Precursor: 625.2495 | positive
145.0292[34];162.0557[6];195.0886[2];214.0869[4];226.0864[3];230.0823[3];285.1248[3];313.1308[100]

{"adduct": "[2M+H]+", "formula": "C16H16N4O3", "smiles": "O=C(c1cc2ccccc2o1)N1CCC(O)(Cn2ccnn2)C1", "instrument": "Bruker timsTOF Pro 2", "collision_energy": "20/40/60 eV combined", "ccs": "227.0"}
